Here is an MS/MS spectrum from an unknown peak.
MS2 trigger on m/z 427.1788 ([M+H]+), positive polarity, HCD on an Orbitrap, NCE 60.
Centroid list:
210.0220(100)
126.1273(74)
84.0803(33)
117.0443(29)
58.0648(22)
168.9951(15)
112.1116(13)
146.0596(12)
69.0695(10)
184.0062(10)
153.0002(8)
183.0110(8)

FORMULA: C22H26N4O3S
SMILES: CC1CCN(CCNS(=O)(=O)c2ccccc2-c2nc(-c3ccccc3)no2)CC1
NAME: N-[2-(4-METHYLPIPERIDIN-1-YL)ETHYL]-2-(3-PHENYL-1,2,4-OXADIAZOL-5-YL)BENZENE-1-SULFONAMIDE
